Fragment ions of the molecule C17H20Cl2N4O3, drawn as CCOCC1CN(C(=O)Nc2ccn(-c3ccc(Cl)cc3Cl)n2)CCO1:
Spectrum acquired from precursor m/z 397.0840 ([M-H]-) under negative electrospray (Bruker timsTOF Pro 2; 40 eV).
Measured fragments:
ABUNDANT, > 30 % | 208.967 [C9H3Cl2N2-],225.995 [C9H6Cl2N3-]
LESS ABUNDANT, 5–30 % | 87.045 [C4H7O2-],190.019 [C9H5ClN3-],190.036,251.976 [C10H4Cl2N3O-],252.983
LOW ABUNDANCE, ≤ 5 % | 191.084
CCS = 201.3
